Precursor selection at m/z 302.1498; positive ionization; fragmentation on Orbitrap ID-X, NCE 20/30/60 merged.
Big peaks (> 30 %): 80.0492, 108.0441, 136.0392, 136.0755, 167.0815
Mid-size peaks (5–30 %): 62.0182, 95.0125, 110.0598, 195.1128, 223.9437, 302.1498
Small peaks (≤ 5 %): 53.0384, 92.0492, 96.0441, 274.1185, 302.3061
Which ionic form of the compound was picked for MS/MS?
[M+H]+
Monoisotopic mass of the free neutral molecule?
301.1426
Write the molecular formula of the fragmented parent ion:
C16H20N3O3+
Which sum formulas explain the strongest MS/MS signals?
167.0815 C8H11N2O2+; 136.0755 C8H10NO+; 136.0392 C7H6NO2+; 108.0441 C6H6NO+; 80.0492 C5H6N+
Formula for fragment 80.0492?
C5H6N+
Which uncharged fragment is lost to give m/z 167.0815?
C8H9NO
Write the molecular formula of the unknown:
C16H19N3O3
RDB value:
9
Structural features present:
amide; methoxy; pyridine
Give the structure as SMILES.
CCOc1ncccc1CN(C)C(=O)c1ccc(OC)nc1
Proposed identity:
N-[(2-ETHOXYPYRIDIN-3-YL)METHYL]-6-METHOXY-N-METHYLPYRIDINE-3-CARBOXAMIDE
